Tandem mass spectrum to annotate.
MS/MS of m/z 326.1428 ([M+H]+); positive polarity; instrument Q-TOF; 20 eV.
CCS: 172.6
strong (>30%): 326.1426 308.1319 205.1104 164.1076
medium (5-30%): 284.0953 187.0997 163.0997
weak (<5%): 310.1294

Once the [M+H]+ adduct is accounted for, M = 326.1428 - 1.0073 = 325.1355 Da.
Accurate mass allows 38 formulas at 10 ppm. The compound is C16H23NO4S (+2.3 ppm, 6 rings plus double bonds).
Formulas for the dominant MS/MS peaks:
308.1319 C16H22NO3S+, loss of water (H2O)
284.0953 C13H18NO4S+, loss of propene (C3H6)
205.1104 C12H15NO2+, loss of C4H9O2S
187.0997 C12H13NO+, loss of C4H11O3S
164.1076 C10H14NO+, loss of C6H10O3S
163.0997 C10H13NO+, loss of C6H11O3S
Assign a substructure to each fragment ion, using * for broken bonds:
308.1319 *c1cccc2c1N(C(=O)CS(=O)(=O)CC(C)C)CCC2C
284.0953 *CS(=O)(=O)CC(=O)N1CCC(C)c2cccc(O)c21
205.1104 *CC(=O)N1CCC(C)c2cccc(O)c21
187.0997 *CC(=O)N1CCC(C)c2cccc(*)c21
Final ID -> CC(C)CS(=O)(=O)CC(=O)N1CCC(C)c2cccc(O)c21 | C16H23NO4S
